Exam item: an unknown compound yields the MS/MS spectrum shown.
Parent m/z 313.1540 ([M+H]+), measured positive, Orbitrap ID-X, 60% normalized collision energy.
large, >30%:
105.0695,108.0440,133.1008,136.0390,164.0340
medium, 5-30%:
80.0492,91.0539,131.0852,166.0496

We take [M+H]+, so the intact neutral weighs 313.1540 - 1.0073 = 312.1467 Da.
The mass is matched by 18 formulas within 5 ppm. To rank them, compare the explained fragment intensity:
C18H20N2O3 -2.1 ppm, 100%
C12H21N6O2P +1.2 ppm, 84%
C11H17FN8O2 +2.8 ppm, 84%
Selected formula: C18H20N2O3 (error -2.1 ppm, RDBE 10).
Fragment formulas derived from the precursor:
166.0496 C8H8NO3+, loss of C10H13N
164.0340 C8H6NO3+, loss of C10H15N
136.0390 C7H6NO2+, loss of C11H15NO
133.1008 C10H13+, loss of C8H8N2O3
108.0440 C6H6NO+, loss of C12H15NO2
105.0695 C8H9+, loss of C10H12N2O3
91.0539 C7H7+, loss of C11H14N2O3; benzyl/tropylium
Fragments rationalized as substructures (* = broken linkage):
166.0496 *C(=O)c1cc(C(=O)O)cnc1C
164.0340 *C(=O)c1cc(C(=O)O)cnc1C
136.0390 *c1cc(C(=O)O)cnc1C
133.1008 *Cc1ccc(C(C)C)cc1
The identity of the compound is Cc1ncc(C(=O)O)cc1C(=O)NCc1ccc(C(C)C)cc1, formula C18H20N2O3.
